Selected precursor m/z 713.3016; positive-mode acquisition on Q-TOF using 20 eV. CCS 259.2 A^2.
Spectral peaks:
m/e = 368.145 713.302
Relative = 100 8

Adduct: [2M+Na]+
Neutral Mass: 345.1552
Formula: C17H22F3NO3
